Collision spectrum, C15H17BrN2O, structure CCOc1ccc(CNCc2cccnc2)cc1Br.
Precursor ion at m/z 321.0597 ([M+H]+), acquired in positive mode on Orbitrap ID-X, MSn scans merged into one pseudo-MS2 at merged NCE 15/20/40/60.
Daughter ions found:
{321.060, 6%}
{228.002, 2%}
{212.991, 75%}
{184.960, 100%}
{106.041, 3%}
{105.045, 3%}
{105.033, 8%}
{95.049, 10%}
{94.065, 3%}
{78.046, 12%}
{77.038, 24%}
{51.023, 17%}
